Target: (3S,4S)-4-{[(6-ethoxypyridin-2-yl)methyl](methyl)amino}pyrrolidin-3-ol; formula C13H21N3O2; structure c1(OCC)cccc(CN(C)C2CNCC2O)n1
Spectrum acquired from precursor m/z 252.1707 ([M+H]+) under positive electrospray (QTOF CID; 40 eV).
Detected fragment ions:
strong (>30%): 80.050 136.076 108.045 139.087
medium (5-30%): 167.119 81.034 68.050 110.061 122.061 149.071 96.045
CCS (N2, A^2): 156.3
